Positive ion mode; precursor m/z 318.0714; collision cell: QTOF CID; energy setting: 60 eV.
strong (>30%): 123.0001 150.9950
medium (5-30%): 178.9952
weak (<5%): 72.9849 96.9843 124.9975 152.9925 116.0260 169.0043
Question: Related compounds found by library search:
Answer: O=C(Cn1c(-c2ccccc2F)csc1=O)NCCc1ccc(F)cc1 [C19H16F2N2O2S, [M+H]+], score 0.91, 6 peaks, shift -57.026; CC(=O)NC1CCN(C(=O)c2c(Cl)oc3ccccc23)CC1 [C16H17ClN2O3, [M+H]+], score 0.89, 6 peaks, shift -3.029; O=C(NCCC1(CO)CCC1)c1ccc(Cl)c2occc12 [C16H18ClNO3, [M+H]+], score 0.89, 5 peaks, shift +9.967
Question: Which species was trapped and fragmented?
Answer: [M+H]+
Question: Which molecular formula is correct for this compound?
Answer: C14H14ClF2NO3
Question: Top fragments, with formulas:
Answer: 150.9950 C8H4ClO+, 123.0001 C7H4Cl+
Question: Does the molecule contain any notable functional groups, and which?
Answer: amide; alcohol; benzene ring; furan; aryl chloride
Question: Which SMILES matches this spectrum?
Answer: CC(O)CN(CC(F)F)C(=O)c1ccc(Cl)c2occc12
Question: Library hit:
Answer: 7-chloro-N-(2,2-difluoroethyl)-N-(2-hydroxypropyl)-1-benzofuran-4-carboxamide
